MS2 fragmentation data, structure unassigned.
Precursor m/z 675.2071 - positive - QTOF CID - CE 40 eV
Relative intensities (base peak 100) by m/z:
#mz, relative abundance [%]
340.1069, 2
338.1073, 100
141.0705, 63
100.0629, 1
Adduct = [2M+H]+
Formula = C17H15N5OS
Smiles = Nc1nn2c(=O)cc(CSCc3cccc4ccccc34)nc2[nH]1
